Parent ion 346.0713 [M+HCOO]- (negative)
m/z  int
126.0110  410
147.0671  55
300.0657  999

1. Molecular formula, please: C14H12ClN5O
2. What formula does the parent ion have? C15H13ClN5O3-
3. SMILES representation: c1c(NC(=O)Nc2ccc(Cl)cc2)ccc2c1nnn2C
4. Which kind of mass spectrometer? Orbitrap ID-X
5. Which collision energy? NCE 15%
